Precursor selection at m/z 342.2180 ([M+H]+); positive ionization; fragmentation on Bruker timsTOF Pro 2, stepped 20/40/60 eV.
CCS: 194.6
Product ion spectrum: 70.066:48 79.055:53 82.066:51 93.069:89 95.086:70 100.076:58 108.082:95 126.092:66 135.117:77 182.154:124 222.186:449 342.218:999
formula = C20H27N3O2
smiles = N#Cc1ccc(OC2CCN(CC3CCC4(CCCCC4)O3)C2)nc1
